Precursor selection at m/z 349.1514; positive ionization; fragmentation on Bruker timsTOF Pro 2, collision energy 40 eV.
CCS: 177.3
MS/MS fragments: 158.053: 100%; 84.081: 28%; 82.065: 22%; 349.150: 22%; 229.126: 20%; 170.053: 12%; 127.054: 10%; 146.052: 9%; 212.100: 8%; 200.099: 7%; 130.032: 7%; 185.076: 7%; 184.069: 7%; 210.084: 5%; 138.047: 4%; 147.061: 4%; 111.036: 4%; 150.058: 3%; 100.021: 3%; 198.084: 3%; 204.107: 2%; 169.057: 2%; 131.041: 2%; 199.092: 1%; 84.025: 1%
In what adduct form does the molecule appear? [M+H]+. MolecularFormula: C14H22F2N4O2S. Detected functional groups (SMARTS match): aniline nitrogen; sulfonamide; pyrrolidine; pyrimidine. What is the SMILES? O=S(=O)(CCCC)N1CCC(CNc2nccc(C(F)F)n2)C1.
